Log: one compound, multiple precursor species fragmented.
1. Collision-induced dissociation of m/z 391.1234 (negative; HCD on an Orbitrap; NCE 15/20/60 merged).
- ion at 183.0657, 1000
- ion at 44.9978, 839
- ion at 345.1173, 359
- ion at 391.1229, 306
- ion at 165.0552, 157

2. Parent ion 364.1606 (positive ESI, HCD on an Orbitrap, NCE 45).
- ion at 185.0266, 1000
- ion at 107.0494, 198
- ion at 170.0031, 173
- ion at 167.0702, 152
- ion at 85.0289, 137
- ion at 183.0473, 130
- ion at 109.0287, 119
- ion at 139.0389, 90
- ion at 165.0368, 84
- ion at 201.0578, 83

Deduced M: 346.1252 from 391.1234 as [M+HCOO]-, 346.1268 from 364.1606 as [M+NH4]+.
Formula: C15H22O9
Fragments: from the [M+HCOO]- precursor, 345.1173 C15H21O9-, 183.0657 C9H11O4-, 165.0552 C9H9O3-, 44.9978 CHO2-
Np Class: Terpenoids / Monoterpenoids / Iridoids monoterpenoids
Smiles: C1(OC2OC=CC3C(O)C=C(CO)C23)OC(CO)C(O)C(O)C1O
Name: Aucubin
Reported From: Veronica persica, Plantago lanceolata, Eucommia ulmoides, among others
